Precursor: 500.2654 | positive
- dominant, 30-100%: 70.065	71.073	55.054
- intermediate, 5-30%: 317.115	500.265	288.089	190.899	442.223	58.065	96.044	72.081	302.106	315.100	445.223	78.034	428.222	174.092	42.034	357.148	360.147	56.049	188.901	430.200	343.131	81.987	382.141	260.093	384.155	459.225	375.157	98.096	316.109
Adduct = [M]+
Candidate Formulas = C27H32N8O2 (+2.3 ppm), C23H45FO6S2 (+3.6 ppm), C31H42ClFS (-4.1 ppm); 89 CHNOPSFCl formulas within 5 ppm
Formula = C27H32N8O2
Precursor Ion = C27H32N8O2+
Class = Piperazines
Smiles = c1cc(N2CCN(C)CC2)ccc1Nc1ncc2c(=O)n(CC=C)n(-c3cccc(C(C)(C)O)n3)c2n1
Instrument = Orbitrap ID-X, MSn scans merged into one pseudo-MS2
Collision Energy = merged NCE 20/40/45/60
